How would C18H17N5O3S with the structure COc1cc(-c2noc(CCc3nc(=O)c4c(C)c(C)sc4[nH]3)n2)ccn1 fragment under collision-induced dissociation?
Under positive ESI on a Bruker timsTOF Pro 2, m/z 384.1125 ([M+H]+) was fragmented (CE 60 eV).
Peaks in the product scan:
# > 30 %
207.059; 166.033; 154.033; 151.051; 135.056; 126.038; 119.024
# 5–30 %
206.050; 193.044; 191.028; 189.048; 164.054; 153.025; 150.066; 138.039; 136.026; 118.041; 103.029; 99.028
CCS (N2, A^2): 188.4
